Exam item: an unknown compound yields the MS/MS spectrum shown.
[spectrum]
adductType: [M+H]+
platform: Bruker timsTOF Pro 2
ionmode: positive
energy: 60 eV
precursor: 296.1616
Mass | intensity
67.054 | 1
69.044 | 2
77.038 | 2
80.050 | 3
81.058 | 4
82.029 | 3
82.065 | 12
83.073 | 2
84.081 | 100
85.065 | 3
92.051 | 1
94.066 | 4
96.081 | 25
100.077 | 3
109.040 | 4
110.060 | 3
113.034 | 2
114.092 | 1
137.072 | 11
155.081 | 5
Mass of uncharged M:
295.1532
The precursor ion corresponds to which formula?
C14H22N3O4+
Determine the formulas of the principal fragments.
100.077 C5H10NO+, 96.081 C6H10N+, 94.066 C6H8N+, 84.081 C5H10N+, 82.065 C5H8N+, 82.029 C4H4NO+, 81.058 C5H7N+, 80.050 C5H6N+
Interpret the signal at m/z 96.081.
C6H10N+
The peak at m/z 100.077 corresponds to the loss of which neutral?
C9H12N2O3
Fingerprint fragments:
84.081 = tetrahydropyridinium (piperidine type)
From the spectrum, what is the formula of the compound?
C14H21N3O4
Ring/double-bond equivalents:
6
Substructures:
amide, piperidine
Suggested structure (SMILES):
Cc1nn(CC(=O)N2CCCC(OC3CCC3)C2)c(=O)o1
